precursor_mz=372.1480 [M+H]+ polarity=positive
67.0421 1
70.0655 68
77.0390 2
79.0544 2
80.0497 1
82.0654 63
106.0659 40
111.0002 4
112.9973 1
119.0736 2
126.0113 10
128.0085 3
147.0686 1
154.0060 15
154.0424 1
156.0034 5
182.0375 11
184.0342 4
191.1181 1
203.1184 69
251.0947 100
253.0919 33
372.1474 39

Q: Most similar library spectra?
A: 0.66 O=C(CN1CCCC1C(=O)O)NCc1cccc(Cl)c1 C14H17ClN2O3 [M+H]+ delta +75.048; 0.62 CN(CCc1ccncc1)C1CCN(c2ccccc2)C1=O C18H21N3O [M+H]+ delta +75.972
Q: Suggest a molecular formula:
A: C20H22ClN3O2
Q: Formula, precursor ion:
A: C20H23ClN3O2+
Q: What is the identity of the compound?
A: 1-{2-[(3-chlorophenyl)carbamoyl]ethyl}-N-phenylpyrrolidine-2-carboxamide
Q: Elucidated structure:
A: O=C(CCN1CCCC1C(=O)Nc1ccccc1)Nc1cccc(Cl)c1
Q: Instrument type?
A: Bruker timsTOF Pro 2
Q: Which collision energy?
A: 20/40/60 eV combined
Q: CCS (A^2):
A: 190.8
